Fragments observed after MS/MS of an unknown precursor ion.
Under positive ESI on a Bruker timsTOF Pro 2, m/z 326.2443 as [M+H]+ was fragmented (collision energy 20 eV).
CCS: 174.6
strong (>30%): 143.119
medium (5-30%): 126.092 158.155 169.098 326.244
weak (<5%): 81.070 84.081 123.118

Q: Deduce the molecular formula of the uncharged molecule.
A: C17H31N3O3
Q: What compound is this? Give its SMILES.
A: CC(=O)N1CCC(NC(=O)NCC2(C(C)CCO)CCC2)CC1
